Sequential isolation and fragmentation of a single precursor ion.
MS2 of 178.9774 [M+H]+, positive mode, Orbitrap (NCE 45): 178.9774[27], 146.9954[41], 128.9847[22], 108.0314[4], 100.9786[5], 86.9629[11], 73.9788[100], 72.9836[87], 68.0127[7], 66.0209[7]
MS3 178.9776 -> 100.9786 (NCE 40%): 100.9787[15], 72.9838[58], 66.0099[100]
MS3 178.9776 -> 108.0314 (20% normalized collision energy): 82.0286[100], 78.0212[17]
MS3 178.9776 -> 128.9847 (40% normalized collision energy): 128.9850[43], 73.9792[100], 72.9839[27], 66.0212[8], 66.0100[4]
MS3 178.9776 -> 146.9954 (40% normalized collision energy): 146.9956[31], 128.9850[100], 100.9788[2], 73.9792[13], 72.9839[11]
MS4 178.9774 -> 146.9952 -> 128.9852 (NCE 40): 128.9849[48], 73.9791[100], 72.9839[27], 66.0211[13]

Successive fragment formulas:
C5H5Cl2N2O+ -(Cl2H)-> C5H4N2O+
C5H5Cl2N2O+ -(CH3Cl)-> C4H2ClN2O+
MolecularFormula:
C5H4Cl2N2O
Resolved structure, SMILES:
COc1cc(Cl)nnc1Cl
Proposed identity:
3,6-dichloro-4-methoxypyridazine
